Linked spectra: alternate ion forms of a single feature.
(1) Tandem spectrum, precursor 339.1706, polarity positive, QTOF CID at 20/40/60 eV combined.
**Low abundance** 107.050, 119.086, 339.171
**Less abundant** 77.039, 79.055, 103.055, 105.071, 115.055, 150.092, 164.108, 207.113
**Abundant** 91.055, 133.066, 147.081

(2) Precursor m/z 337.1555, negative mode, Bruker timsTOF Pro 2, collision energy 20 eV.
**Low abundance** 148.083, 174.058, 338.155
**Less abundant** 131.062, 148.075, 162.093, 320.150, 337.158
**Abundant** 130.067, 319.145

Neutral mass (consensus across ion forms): 338.1633 from 339.1706 as [M+H]+; 338.1628 from 337.1555 as [M-H]-
Write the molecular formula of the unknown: C20H22N2O3
Main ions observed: from the [M-H]- precursor, 319.145 C20H19N2O2-, 174.058 C10H8NO2-, 162.093 C10H12NO-, 131.062 C8H7N2-, 130.067 C9H8N-
SMILES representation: CC(NC(=O)NC1c2ccccc2CC1O)C1COc2ccccc21
